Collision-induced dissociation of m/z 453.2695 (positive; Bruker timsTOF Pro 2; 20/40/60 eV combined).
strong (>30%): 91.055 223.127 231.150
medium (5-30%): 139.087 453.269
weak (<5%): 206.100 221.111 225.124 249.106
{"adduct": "[M+H]+", "formula": "C26H36N4OS", "smiles": "CC(NC(=O)N1CCC(c2nc3c(s2)CCCC3)CC1)C1CCN(Cc2ccccc2)C1", "name": "N-[1-(1-benzylpyrrolidin-3-yl)ethyl]-4-(4,5,6,7-tetrahydro-1,3-benzothiazol-2-yl)piperidine-1-carboxamide"}
